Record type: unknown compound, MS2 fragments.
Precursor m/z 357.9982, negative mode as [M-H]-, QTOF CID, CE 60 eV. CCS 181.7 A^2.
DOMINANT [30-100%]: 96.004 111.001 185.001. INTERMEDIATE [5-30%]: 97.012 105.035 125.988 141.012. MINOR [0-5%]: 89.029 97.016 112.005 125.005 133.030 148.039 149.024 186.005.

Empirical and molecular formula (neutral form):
C14H14ClNO4S2
Compound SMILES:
COC(=O)c1ccc(S(=O)(=O)NCCc2cccs2)cc1Cl
Library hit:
methyl 2-chloro-4-{[2-(thiophen-2-yl)ethyl]sulfamoyl}benzoate
